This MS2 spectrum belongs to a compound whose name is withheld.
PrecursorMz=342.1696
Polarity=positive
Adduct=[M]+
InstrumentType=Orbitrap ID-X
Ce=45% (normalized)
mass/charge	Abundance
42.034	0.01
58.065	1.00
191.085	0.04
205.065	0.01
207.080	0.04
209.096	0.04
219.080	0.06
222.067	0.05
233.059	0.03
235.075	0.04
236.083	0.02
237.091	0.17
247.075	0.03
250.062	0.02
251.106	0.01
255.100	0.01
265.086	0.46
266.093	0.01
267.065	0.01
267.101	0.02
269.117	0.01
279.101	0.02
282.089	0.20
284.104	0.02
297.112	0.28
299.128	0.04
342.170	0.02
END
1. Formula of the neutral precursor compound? C20H24NO4+
2. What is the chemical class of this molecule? Alkaloids and derivatives > Aporphines
3. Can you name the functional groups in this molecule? phenol; methoxy; quaternary ammonium; benzene ring
4. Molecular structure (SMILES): COc1ccc2c(c1O)-c1c(O)c(OC)cc3c1C(C2)[N+](C)(C)CC3
5. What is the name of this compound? Magnoflorine
